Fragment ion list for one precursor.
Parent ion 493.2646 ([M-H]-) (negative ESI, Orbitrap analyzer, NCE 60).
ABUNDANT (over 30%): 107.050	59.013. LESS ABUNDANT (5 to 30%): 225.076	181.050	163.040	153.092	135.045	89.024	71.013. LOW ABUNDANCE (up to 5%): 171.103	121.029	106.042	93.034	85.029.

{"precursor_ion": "C23H41O11-", "formula": "C23H42O11", "class": "Organic oxygen compounds > Organooxygen compounds > Carbohydrates and carbohydrate conjugates", "groups": "carboxylic acid; ester; alcohol", "smiles": "C(O)(CC(=O)OC(CC(O)CC(=O)O)C(C)CC)CC(OC1OC(CO)C(O)C1O)C(C)CC"}
